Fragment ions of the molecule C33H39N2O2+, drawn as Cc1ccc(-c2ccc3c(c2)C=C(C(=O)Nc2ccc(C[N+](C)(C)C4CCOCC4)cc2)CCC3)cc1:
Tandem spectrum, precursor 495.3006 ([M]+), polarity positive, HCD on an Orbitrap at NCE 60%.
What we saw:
strong [> 30 %]: 233.1326,261.1274
medium [5–30 %]: 130.1227,192.0935,203.0854,205.1012,218.1092
weak [≤ 5 %]: 179.0859
